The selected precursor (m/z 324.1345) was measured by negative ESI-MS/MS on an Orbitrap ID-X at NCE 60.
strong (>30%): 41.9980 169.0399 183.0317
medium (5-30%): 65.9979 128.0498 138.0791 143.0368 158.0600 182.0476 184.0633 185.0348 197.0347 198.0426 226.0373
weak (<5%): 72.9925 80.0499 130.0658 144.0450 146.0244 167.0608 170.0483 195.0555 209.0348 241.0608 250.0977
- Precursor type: [M-H]-
- What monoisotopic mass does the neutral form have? 325.1426
- Ion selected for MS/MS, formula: C18H18N3O3-
- Can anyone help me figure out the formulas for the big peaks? 185.0348 C10H5N2O2-, 183.0317 C11H5NO2-, 182.0476 C11H6N2O-, 169.0399 C10H5N2O-, 41.9980 CNO-
- Assign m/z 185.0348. C10H5N2O2-
- What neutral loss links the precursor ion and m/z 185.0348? C8H13NO
- Which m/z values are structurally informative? 41.9980 = cyanate
- Identify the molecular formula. C18H19N3O3
- Total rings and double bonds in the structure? 11
- What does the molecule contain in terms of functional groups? amide; methoxy; benzene ring; pyridine
- Proposed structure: COc1ccc2nccc(C(=O)Nc3cc(C(C)(C)C)no3)c2c1
